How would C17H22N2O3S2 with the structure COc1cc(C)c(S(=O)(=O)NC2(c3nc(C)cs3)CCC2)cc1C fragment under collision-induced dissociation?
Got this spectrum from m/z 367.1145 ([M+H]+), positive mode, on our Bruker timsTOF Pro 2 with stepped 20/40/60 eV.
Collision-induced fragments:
mass | 112.023 | 135.081 | 137.030 | 150.038 | 152.054 | 154.050 | 367.115
abundance | 4 | 3 | 35 | 2 | 100 | 5 | 5
ann | C5H6NS+ | C9H11O+ | C7H7NS+ | C8H8NS+ | C8H10NS+ | - | C17H23N2O3S2+
